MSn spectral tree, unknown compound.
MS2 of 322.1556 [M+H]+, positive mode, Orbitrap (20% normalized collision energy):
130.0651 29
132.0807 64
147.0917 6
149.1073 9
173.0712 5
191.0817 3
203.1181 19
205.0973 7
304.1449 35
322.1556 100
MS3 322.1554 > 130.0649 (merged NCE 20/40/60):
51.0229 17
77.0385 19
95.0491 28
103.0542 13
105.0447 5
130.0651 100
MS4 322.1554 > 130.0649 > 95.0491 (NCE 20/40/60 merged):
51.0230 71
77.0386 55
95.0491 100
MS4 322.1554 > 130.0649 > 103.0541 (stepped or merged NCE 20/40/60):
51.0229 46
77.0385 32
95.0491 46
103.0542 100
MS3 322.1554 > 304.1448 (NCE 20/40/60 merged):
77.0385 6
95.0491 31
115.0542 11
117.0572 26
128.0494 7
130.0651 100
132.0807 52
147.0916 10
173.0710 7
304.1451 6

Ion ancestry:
C19H20N3O2+ -(C10H12N2O2)-> C9H8N+ -(CHN)-> C8H7+
C19H20N3O2+ -(H2O)-> C19H18N3O+
Formula: C19H19N3O2. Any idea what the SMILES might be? O=C(C1CC(c2ccccc2)=NO1)N1CCCC1c1cccnc1.
